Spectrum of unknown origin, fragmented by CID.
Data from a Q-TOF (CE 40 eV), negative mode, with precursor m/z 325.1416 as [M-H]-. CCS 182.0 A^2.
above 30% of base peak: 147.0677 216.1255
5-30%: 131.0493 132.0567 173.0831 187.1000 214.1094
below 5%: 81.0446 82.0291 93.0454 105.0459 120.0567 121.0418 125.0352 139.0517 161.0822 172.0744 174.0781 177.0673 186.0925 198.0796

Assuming [M-H]-, what neutral mass results? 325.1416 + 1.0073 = 326.1489 Da.
Of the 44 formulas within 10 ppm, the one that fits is C16H18N6O2 (-0.8 ppm, RDBE 11).
The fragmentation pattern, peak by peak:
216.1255 C11H14N5-, loss of C5H3NO2
214.1094 C11H12N5-, loss of C5H5NO2
187.1000 C10H11N4-, loss of C6H6N2O2
173.0831 C9H9N4-, loss of C7H8N2O2
147.0677 C7H7N4-, loss of C9H10N2O2
132.0567 C7H6N3-, loss of C9H11N3O2
120.0567 C6H6N3-, loss of C10H11N3O2
105.0459 C6H5N2-, loss of C10H12N4O2
82.0291 C4H4NO-, loss of C12H13N5O
The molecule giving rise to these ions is Cc1cn2nc(NC3CCN(C(=O)c4ncoc4C)C3)ccc2n1 (C16H18N6O2).
